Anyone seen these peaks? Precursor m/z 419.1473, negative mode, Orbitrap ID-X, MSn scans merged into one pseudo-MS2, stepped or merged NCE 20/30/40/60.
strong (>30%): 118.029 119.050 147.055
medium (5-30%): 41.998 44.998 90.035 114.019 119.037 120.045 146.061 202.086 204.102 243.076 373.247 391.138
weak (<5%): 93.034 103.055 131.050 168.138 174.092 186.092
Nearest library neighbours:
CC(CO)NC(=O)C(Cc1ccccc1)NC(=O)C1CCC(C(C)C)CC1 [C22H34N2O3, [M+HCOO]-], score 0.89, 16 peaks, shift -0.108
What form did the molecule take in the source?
[M-H]-
Candidate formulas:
C21H20N6O4 (-0.1 ppm), C12H29ClN6O6S (-2.9 ppm), C20H24N2O8 (+3.1 ppm), C17H27F2N4O2PS (-3.5 ppm), C14H22F6N6S (+3.5 ppm); 93 CHNOPSFCl formulas within 5 ppm
Give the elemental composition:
C21H20N6O4
What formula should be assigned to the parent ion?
C21H19N6O4-
SMILES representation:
c1cc(OCC(=O)NC(Cc2c[nH]c3ccccc23)C(=O)O)ccc1-c1nnn(C)n1
